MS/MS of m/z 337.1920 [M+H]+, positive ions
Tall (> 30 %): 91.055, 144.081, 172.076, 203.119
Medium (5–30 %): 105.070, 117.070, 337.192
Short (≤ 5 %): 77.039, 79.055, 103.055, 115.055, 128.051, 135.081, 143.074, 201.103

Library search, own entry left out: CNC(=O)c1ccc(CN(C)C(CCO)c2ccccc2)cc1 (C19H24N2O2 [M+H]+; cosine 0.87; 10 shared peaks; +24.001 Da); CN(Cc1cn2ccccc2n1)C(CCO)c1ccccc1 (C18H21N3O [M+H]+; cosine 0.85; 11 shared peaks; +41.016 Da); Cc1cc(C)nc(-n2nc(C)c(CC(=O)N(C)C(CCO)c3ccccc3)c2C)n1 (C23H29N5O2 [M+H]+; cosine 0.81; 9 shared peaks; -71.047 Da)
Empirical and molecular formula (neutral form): C21H24N2O2
Compound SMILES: c1ccc2c(c1)cc(CN(C)C(CCO)c1ccccc1)c(=O)n2C
Give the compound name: 3-{[(3-hydroxy-1-phenylpropyl)(methyl)amino]methyl}-1-methyl-1,2-dihydroquinolin-2-one
Instrument: Bruker timsTOF Pro 2
Energy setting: 20/40/60 eV combined
Collision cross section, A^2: 181.4
